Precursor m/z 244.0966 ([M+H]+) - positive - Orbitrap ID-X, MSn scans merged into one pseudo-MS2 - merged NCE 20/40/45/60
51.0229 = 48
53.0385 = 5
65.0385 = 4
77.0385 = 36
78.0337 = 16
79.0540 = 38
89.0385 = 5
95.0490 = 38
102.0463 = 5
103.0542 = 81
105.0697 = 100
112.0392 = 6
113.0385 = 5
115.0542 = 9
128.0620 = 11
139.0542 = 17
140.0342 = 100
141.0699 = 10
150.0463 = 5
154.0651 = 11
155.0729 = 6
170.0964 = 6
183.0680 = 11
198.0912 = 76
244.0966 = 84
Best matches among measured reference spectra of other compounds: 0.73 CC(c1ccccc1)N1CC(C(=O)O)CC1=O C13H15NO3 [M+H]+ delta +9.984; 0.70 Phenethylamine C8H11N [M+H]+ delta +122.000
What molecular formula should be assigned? C14H13NO3
Report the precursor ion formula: C14H14NO3+
What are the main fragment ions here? 140.0342 C6H6NO3+, 105.0697 C8H9+, 103.0542 C8H7+
Enter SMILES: Cc1ccc(-n2cc(C(=O)O)ccc2=O)cc1C
